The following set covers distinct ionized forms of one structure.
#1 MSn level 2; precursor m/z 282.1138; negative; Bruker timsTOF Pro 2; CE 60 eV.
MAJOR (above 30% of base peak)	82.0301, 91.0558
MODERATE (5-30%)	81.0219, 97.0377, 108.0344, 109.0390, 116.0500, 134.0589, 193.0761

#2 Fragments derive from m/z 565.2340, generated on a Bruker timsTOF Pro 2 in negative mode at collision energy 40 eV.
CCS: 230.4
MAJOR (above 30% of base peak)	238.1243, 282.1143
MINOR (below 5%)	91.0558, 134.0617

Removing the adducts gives 283.1211 from 282.1138 as [M-H]-, 283.1206 from 565.2340 as [2M-H]-.
Q: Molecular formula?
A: C17H17NO3
Q: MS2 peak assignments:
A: from the [2M-H]- precursor, 282.1143 C17H16NO3-; 238.1243 C16H16NO-; 134.0617 C8H8NO-
Q: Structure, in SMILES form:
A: Cc1ccccc1C(=O)NCCc1cccc(C(=O)O)c1
